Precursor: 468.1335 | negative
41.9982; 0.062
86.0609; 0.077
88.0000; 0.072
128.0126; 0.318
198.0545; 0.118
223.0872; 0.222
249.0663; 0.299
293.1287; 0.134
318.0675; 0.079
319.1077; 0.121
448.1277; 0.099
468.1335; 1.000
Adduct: [M-H]-
Candidate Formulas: C15H26ClF2N9S2 (-0.3 ppm), C15H33Cl2N3O7S (-1.8 ppm), C11H24F4N9O3PS (+2.4 ppm), C22H20F5N3O3 (-3.6 ppm); 148 CHNOPSFCl formulas within 5 ppm
Formula: C22H20F5N3O3
Neutral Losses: FH (hydrogen fluoride) to 448.1277
Diagnostic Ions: 41.9982 = cyanate
Class: Dibenzazepines
Smiles: CC(C)(C(=O)NCC(F)(F)C(F)(F)F)C(=O)NC1C(=O)Nc2ccccc2-c2ccccc21
Instrument: Orbitrap ID-X
Collision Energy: merged NCE 20/30/60
